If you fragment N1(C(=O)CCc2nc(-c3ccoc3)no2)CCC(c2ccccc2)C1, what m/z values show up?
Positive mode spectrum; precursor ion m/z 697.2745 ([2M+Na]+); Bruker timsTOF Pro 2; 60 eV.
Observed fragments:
strong (>30%): 230.117 252.100 360.132 [C19H19N3NaO3+]
medium (5-30%): 131.022 [C5H4N2NaO+] 131.087 [C10H11+]
weak (<5%): 100.039
Ion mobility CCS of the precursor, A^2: 256.5
